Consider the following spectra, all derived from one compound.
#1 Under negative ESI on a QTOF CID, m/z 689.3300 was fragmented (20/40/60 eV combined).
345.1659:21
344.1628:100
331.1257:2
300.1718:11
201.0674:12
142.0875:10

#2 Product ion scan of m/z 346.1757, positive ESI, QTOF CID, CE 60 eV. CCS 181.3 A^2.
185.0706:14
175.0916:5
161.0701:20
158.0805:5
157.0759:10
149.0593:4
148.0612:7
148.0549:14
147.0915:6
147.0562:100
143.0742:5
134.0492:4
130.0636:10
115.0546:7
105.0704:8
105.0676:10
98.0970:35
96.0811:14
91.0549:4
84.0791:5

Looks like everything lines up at 345.1686 from 689.3300 as [2M-H]-, 345.1684 from 346.1757 as [M+H]+ neutral.
formula: C18H23N3O4
fragments: from the [2M-H]- precursor, 344.1628 C18H22N3O4-; 300.1718 C17H22N3O2-; 201.0674 C11H9N2O2-; 142.0875 C7H12NO2-
smiles: CC1CC(C(=O)O)CN(C(=O)CCCc2ccc3[nH]c(=O)[nH]c3c2)C1
